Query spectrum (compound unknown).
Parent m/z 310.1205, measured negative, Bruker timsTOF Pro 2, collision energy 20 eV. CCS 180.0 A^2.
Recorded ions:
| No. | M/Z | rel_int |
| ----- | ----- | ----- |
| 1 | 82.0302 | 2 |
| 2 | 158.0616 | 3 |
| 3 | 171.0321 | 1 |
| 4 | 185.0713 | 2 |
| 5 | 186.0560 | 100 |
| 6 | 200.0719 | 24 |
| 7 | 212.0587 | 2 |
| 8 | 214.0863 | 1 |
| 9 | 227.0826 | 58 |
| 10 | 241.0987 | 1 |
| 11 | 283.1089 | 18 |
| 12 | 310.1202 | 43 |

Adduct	[M-H]-
Formula	C17H17N3O3
Smiles	Cc1cc(-c2cc(C(=O)NC3CC3)c3c(C)noc3n2)c(C)o1
